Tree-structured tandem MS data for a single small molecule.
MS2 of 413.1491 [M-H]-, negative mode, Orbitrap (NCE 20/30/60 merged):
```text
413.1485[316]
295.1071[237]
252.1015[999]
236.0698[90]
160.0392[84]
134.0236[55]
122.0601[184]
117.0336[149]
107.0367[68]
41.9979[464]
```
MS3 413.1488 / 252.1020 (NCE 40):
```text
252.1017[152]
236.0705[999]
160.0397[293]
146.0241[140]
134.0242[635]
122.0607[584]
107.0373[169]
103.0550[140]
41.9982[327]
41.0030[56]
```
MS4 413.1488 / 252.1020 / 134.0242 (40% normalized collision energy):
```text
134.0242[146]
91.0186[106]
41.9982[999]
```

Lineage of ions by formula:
C25H21N2O4-, minus C9H7NO2 gives C16H14NO2-, minus C9H10 gives C7H4NO2-
{"formula": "C25H22N2O4", "smiles": "COc1cccc(NC(=O)C(Cc2ccccc2)NC(=O)c2cc3ccccc3o2)c1", "name": "EiM08-08779"}
